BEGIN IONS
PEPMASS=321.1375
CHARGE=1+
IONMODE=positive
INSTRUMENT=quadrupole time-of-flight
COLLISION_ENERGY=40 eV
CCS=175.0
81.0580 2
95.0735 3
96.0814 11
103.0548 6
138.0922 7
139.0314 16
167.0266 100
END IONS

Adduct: [M+H]+
Formula: C17H21ClN2O2
Smiles: Cc1cc(Cl)c(C(=O)NC(C)Cc2c(C)noc2C)cc1C
Name: 2-chloro-N-[1-(3,5-dimethyl-1,2-oxazol-4-yl)propan-2-yl]-4,5-dimethylbenzamide
